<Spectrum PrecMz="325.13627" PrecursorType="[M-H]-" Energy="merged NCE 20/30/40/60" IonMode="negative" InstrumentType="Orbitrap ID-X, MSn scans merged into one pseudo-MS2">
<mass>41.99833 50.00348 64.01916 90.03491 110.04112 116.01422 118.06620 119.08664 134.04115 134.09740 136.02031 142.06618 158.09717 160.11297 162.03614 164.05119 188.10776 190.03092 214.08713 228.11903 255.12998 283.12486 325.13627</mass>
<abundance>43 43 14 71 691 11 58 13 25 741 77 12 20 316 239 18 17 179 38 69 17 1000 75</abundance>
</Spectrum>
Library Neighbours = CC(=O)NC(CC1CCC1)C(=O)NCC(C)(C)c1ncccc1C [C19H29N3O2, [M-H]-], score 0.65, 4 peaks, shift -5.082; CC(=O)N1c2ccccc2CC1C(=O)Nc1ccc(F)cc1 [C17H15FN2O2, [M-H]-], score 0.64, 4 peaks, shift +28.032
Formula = C19H19FN2O2
Precursor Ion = C19H18FN2O2-
Diagnostic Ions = 41.99833 = cyanate
Smiles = CC(C)c1ccc(NC2CC(=O)N(c3ccc(F)cc3)C2=O)cc1
